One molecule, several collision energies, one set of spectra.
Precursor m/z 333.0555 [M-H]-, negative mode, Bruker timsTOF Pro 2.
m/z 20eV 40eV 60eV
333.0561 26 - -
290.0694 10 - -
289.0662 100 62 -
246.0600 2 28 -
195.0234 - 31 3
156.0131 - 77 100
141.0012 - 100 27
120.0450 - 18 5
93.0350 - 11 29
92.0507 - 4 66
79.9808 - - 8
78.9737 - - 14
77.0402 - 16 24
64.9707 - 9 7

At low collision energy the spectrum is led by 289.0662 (C14H13N2O3S-); at high energy, 156.0131 (C6H6NO2S-) takes over.
For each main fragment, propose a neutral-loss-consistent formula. 289.0662 C14H13N2O3S-, 246.0600 C13H12NO2S-, 195.0234 C8H7N2O2S-, 156.0131 C6H6NO2S-, 141.0012 C6H5O2S-, 120.0450 C7H6NO-, 93.0350 C6H5O-, 92.0507 C6H6N-. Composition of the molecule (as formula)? C15H14N2O5S. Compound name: 4-{[(3-carbamoylphenyl)methyl]sulfamoyl}benzoic acid. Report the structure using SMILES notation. NC(=O)c1cccc(CNS(=O)(=O)c2ccc(C(=O)O)cc2)c1.
